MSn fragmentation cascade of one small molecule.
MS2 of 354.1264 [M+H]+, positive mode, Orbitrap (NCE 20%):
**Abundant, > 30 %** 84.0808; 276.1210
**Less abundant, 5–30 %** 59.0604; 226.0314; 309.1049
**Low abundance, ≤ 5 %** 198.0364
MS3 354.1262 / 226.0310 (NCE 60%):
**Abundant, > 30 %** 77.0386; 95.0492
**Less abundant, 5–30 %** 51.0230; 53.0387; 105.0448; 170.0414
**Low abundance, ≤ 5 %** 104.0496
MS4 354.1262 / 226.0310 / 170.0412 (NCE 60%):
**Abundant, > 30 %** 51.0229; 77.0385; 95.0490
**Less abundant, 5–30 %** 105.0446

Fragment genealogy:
C16H18F2N3O4+, minus C6H12N2O gives C10H6F2NO3+, minus C2O2 gives C8H6F2NO+
Formula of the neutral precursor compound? C16H17F2N3O4
Please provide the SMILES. NC(=O)C1(NC(=O)CN2C(=O)C(F)(F)Oc3ccccc32)CCCC1
